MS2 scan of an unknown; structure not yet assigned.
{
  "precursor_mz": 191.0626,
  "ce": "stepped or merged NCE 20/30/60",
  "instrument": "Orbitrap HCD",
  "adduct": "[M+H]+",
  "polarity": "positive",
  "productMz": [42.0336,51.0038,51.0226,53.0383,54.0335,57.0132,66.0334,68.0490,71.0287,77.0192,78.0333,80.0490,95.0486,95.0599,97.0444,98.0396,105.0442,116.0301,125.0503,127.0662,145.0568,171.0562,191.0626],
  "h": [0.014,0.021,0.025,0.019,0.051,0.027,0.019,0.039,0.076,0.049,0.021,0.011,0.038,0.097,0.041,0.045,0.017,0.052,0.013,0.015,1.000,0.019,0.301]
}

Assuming [M+H]+, subtracting the adduct gives 191.0626 - 1.0073 = 190.0553 Da for the neutral.
Candidate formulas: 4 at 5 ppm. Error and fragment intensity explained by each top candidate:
C7H8F2N2O2 -0.3 ppm, 99%
C12H11Cl +2.1 ppm, 3%
C8H12FO2P -3.0 ppm, 74%
C9H12ClFO -3.9 ppm, 14%
Fragment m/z 95.0599 (C5H7N2+) is derivable from C7H8F2N2O2 only; C8H12FO2P lacks the atoms for it.
Fragment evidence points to C7H8F2N2O2; deviation -0.3 ppm, 4 rings plus double bonds.
Interpreting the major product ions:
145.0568 C6H7F2N2+, loss of formic acid (or H2O + CO) (CH2O2)
116.0301 C5H4F2N+, loss of C2H5NO2
98.0396 C5H5FN+, loss of C2H4FNO2
95.0599 C5H7N2+, loss of C2H2F2O2
ID: n1(CC(=O)O)nc(C(F)F)cc1C  FORMULA: C7H8F2N2O2
